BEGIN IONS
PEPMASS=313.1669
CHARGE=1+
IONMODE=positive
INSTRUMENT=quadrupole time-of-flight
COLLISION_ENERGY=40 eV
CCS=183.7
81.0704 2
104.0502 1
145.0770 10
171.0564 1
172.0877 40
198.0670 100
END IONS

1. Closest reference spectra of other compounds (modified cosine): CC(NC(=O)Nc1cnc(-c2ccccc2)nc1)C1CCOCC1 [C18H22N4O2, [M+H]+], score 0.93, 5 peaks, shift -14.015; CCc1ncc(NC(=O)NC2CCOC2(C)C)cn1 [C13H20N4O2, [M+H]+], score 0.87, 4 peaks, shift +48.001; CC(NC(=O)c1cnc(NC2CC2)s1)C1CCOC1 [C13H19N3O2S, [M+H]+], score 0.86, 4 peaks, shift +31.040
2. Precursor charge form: [M+H]+
3. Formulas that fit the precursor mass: C17H20N4O2 (+3.2 ppm), C17H28OS2 (+4.7 ppm), C12H21ClN8 (+5.9 ppm), C14H30ClO3P (-8.0 ppm); 31 CHNOPSFCl formulas within 10 ppm
4. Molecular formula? C17H20N4O2
5. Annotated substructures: urea, benzene ring, pyrimidine
6. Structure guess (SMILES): c1cccc(-c2ncc(NC(=O)NC3CCCOCC3)cn2)c1
